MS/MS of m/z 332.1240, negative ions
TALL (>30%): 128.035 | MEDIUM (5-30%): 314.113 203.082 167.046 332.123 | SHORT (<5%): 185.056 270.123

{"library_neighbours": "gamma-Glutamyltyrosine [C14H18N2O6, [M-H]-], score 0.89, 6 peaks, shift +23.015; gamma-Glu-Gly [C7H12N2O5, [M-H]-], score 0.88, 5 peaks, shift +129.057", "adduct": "[M-H]-", "neutral_mass": "333.1325", "candidate_formulas": "C11H19F4N3O4 (+0.3 ppm), C17H20FN3OS (+0.5 ppm), C12H23F3NO4P (-1.2 ppm), C16H19N3O5 (-3.6 ppm); 25 CHNOPSFCl formulas within 5 ppm", "formula": "C16H19N3O5", "precursor_ion": "C16H18N3O5-", "name": "Bestim", "smiles": "NC(CCC(=O)NC(Cc1c[nH]c2ccccc12)C(=O)O)C(=O)O", "instrument": "Orbitrap ID-X", "collision_energy": "NCE 20"}
